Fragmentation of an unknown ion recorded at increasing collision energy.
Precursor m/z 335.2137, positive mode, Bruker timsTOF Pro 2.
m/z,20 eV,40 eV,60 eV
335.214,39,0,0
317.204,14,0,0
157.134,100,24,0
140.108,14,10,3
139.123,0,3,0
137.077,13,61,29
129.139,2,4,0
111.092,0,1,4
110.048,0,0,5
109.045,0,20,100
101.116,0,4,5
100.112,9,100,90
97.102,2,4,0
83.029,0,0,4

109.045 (C7H6F+) becomes the base peak at high energy, while 157.134 (C8H17N2O+) holds that role at low energy.
1. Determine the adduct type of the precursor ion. [M+H]+
2. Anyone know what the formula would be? C19H27FN2O2
3. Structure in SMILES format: CCC1(CC)CNC(=O)C1NC(=O)CC(C)(C)c1ccc(F)cc1
4. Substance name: N-(4,4-diethyl-2-oxopyrrolidin-3-yl)-3-(4-fluorophenyl)-3-methylbutanamide
